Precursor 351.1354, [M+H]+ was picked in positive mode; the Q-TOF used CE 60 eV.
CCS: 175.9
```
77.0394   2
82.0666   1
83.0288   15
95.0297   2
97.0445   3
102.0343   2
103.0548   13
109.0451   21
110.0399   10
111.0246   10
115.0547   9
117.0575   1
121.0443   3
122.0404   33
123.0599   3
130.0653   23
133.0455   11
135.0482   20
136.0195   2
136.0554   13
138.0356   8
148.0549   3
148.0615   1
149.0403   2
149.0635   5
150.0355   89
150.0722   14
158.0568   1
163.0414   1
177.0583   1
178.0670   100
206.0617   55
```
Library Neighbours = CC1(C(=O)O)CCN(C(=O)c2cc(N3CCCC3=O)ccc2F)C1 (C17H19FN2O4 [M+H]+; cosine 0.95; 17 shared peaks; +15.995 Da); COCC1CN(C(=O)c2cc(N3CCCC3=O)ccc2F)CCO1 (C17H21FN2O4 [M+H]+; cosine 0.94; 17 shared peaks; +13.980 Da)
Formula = C17H19FN2O5
Smiles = O=C(O)CC1CN(C(=O)c2cc(N3CCCC3=O)ccc2F)CCO1
